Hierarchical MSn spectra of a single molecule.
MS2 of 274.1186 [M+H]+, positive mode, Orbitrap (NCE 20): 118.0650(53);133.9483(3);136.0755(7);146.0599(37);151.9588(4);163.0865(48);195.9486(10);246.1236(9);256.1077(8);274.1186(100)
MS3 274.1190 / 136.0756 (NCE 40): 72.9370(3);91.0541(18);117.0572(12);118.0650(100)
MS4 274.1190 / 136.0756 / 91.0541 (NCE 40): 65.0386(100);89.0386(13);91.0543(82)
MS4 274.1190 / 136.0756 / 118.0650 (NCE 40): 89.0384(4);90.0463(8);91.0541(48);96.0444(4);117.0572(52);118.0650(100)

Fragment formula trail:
C14H16N3O3+, minus C6H6N2O2 gives C8H10NO+, minus CH3NO gives C7H7+
C14H16N3O3+, minus C6H6N2O2 gives C8H10NO+, minus H2O gives C8H8N+
{"formula": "C14H15N3O3", "smiles": "O=C1CCC(NC(=O)C2CCc3cccnc32)C(=O)N1"}
